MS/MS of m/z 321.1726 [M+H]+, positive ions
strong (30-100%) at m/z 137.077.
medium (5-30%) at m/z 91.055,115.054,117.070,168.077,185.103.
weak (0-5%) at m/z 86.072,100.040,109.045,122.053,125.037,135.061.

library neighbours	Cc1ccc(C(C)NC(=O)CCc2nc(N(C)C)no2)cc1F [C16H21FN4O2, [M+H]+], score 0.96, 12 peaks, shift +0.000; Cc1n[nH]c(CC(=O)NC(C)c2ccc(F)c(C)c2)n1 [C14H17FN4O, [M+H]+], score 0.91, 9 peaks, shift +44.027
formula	C16H21FN4O2
fragments	137.077 C9H10F+, 117.070 C9H9+, 115.054 C9H7+
diagnostic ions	109.045 = fluorobenzyl; 91.055 = benzyl/tropylium
smiles	N(C(=O)CCc1nc(N(C)C)no1)C(C)c1ccc(F)c(C)c1
instrument	Bruker timsTOF Pro 2
collision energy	20/40/60 eV combined
ccs	181.5
